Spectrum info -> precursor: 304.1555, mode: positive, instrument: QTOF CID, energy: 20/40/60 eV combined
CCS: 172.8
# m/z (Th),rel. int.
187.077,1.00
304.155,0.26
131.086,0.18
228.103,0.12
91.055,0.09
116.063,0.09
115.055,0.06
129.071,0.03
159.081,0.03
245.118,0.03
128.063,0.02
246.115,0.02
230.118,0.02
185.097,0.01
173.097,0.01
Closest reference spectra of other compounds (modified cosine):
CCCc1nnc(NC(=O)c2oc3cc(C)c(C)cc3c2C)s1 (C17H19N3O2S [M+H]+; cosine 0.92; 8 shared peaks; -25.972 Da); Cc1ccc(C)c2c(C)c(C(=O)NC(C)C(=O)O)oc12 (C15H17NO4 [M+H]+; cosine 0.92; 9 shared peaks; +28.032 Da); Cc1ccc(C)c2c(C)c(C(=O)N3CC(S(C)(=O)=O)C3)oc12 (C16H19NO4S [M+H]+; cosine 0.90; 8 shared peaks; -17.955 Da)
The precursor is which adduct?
[M+H]+
Best-fit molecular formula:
C17H21NO4
What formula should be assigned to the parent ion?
C17H22NO4+
What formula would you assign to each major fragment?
228.103 C14H14NO2+; 187.077 C12H11O2+; 131.086 C10H11+; 116.063 C9H8+; 115.055 C9H7+
Which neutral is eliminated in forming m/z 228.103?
C3H8O2
Predicted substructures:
amide; benzene ring; furan
Structure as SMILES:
Cc1ccc(C)c2c(C)c(C(=O)NCC3OCCCO3)oc12
Structure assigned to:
N-[(1,3-dioxan-2-yl)methyl]-3,4,7-trimethyl-1-benzofuran-2-carboxamide
